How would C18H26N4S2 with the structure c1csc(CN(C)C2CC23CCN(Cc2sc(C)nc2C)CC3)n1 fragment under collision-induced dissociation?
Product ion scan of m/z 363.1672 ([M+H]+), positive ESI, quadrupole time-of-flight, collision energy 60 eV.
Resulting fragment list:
over 30%: 85.011 126.037
5 to 30%: 110.097
up to 5%: 77.039 79.055 82.066 94.064 108.080
Collision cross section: 186.4
